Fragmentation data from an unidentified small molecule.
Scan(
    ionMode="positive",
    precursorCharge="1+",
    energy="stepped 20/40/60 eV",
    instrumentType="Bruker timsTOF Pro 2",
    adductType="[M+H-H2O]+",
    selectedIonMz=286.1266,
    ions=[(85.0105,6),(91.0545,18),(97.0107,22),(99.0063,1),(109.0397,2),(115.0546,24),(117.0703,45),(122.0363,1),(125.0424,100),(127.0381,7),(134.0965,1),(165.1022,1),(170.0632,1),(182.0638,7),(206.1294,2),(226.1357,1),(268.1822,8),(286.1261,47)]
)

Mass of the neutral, [M+H-H2O]+ basis: 286.1266 + 17.0033 = 303.1299 Da
31 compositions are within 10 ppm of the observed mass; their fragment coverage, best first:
C14H22FNO3S -1.8 ppm, 91%
C17H21NO2S +1.9 ppm, 91%
C10H18FN7OS +7.0 ppm, 88%
C8H23FN5O2PS +1.6 ppm, 85%
C7H19F2N7O2S +3.3 ppm, 85%
Rather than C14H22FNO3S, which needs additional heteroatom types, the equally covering C17H21NO2S is selected (+1.9 ppm, RDBE 8).
Assigned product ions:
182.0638 C9H12NOS+, loss of C8H8
125.0424 C7H9S+, loss of C10H11NO
117.0703 C9H9+, loss of C8H11NOS
115.0546 C9H7+, loss of C8H13NOS
91.0545 C7H7+, loss of C10H13NOS; benzyl/tropylium
85.0105 C4H5S+, loss of C13H15NO
Substructure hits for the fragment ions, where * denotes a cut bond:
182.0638 *CNC(=O)C(C)(C)c1cccs1
125.0424 *C(C)(C)c1cccs1
117.0703 *CC(*)Cc1ccccc1
115.0546 *CC(*)Cc1ccccc1
Spectrum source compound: CC(C)(C(=O)NCC(O)Cc1ccccc1)c1cccs1, C17H21NO2S.
